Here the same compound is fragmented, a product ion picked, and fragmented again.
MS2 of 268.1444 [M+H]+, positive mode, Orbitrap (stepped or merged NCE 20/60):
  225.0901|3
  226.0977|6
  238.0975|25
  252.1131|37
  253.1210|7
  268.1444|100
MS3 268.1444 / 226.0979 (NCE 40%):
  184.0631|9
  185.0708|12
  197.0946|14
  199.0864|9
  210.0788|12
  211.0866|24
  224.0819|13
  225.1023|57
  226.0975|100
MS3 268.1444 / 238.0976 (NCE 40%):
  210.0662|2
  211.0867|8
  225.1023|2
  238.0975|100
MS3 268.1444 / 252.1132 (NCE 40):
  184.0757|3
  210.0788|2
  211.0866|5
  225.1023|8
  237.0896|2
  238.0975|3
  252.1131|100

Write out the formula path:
C16H18N3O+, minus C3H6 gives C13H12N3O+
C16H18N3O+, minus C2H6 gives C14H12N3O+
C16H18N3O+, minus CH4 gives C15H14N3O+
FORMULA: C16H17N3O
SMILES: CC(C)c1cc(-c2cncn2C)c2cccc(O)c2n1
